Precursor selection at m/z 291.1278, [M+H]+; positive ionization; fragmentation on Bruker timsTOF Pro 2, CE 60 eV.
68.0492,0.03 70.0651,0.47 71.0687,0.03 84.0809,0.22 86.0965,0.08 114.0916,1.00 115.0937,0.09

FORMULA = C14H18N4OS
FRAGMENTS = 114.0916 C6H12NO+; 86.0965 C5H12N+; 84.0809 C5H10N+; 70.0651 C4H8N+; 68.0492 C4H6N+
SMILES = c1ccc(-n2cnc(SCCN3CCOCC3)n2)cc1
